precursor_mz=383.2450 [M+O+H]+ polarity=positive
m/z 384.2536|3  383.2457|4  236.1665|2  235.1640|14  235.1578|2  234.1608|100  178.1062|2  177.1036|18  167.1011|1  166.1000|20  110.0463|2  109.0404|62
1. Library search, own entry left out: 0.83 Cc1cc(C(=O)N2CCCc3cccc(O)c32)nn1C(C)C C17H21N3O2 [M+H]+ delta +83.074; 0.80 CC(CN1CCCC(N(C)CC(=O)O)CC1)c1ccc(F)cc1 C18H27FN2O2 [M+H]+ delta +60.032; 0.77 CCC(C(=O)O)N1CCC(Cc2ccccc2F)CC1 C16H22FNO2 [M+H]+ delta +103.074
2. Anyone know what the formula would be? C22H30N4O
3. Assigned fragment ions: 234.1608 C13H20N3O+, 166.1000 C8H12N3O+, 109.0404 C5H5N2O+
4. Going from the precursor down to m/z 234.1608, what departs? C9H11NO
5. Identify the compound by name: 1-cyclopentyl-5-methyl-N-[2-(1,2,3,4-tetrahydroisoquinolin-2-yl)propyl]-1H-pyrazole-4-carboxamide
6. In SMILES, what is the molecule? Cc1c(C(=O)NCC(C)N2CCc3ccccc3C2)cnn1C1CCCC1
7. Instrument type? Bruker timsTOF Pro 2
8. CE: 20/40/60 eV combined
9. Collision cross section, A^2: 201.0
